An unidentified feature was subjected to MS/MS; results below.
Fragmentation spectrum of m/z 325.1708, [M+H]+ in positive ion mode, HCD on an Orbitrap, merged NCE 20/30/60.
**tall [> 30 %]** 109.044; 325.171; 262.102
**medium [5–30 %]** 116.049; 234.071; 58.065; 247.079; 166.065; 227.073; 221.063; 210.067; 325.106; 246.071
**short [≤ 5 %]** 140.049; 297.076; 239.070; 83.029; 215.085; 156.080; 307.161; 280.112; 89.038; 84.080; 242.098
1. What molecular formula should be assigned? C20H21FN2O
2. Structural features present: tertiary amine, nitrile, benzene ring, aryl fluoride
3. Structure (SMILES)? c1cc(F)ccc1C1(CCCN(C)C)OCc2cc(C#N)ccc21
4. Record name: Escitalopram
